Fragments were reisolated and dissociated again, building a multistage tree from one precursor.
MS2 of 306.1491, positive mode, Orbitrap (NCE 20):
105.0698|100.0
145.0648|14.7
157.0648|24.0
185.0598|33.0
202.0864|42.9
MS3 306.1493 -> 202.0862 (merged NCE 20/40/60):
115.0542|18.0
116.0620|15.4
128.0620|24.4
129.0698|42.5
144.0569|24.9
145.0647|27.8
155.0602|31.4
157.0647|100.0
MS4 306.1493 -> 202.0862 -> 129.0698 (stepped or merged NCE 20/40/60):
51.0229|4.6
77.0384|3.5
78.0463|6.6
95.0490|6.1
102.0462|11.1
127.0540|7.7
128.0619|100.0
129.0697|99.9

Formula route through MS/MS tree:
C20H20NO2+ -(C8H8)-> C12H12NO2+ -(C2H3NO2)-> C10H9+
Ion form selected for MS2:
[M+H]+
Provide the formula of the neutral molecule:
C20H19NO2
Annotated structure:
CC(NC(=O)COc1cccc2ccccc12)c1ccccc1
